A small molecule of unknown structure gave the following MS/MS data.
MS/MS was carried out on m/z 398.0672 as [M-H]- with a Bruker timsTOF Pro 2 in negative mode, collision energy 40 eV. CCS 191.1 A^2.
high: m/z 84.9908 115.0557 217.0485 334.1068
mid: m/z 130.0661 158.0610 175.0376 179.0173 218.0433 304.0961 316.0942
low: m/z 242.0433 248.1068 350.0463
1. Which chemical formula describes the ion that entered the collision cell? C18H15F3NO4S-
2. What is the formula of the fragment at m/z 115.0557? C9H7-
3. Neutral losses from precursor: O2S (sulfur dioxide) to 334.1068
4. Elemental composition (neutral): C18H16F3NO4S
5. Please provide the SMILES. Cc1cc(C(=O)NC2CS(=O)(=O)Cc3ccccc32)ccc1OC(F)(F)F
